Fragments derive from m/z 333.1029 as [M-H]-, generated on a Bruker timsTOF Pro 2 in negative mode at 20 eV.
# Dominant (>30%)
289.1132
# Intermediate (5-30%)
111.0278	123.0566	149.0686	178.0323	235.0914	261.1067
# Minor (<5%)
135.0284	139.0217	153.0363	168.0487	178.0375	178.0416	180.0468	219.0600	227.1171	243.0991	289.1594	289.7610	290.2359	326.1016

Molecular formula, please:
C15H18N4O3S
Major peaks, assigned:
289.1132 C14H17N4OS-, 178.0323 C9H8NOS-, 111.0278 C6H7S-
In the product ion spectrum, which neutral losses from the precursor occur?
CO2 (carbon dioxide) to 289.1132
Functional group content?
carboxylic acid, amide, piperidine, thiophene
Canonical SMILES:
CCc1ccsc1C(=O)N1CCCC(n2cc(C(=O)O)nn2)C1
